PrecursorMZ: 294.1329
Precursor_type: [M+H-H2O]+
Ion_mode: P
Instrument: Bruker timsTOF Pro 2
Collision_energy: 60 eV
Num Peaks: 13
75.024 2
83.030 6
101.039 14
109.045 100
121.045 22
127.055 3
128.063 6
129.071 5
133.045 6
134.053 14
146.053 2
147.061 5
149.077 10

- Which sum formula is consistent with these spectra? C16H22FNO2S
- What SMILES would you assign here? CSCC(C)(O)CNC(=O)C1(c2cccc(F)c2)CCC1
